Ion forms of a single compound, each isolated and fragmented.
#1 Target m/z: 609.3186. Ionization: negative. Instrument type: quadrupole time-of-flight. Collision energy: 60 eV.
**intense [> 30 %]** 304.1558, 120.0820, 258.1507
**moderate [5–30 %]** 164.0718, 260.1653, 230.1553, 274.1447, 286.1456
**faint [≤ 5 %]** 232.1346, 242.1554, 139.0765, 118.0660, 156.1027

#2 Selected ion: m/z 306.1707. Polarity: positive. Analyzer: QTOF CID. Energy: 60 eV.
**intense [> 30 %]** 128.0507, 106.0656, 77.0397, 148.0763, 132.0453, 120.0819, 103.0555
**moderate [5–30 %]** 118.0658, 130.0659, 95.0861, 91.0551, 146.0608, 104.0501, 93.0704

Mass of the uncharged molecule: 305.1629 from 609.3186 as [2M-H]-, 305.1634 from 306.1707 as [M+H]+.
Formula: C17H23NO4
Fragments: from the [M+H]+ precursor, 148.0763 C9H10NO+; 132.0453 C8H6NO+; 128.0507 C9H6N+; 106.0656 C7H8N+; 77.0397 C6H5+
Smiles: CC(C)C1OCCC1C(=O)Nc1cccc(CCC(=O)O)c1
